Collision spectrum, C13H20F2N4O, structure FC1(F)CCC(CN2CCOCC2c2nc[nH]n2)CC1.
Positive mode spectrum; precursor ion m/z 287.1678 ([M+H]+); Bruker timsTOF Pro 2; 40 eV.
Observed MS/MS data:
218.1358 100 C11H18F2NO+
113.0767 14 C7H10F+
100.0763 8 C5H10NO+
93.0706 5
86.0608 18 C4H8NO+
70.0408 4 C2H4N3+
CCS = 165.8
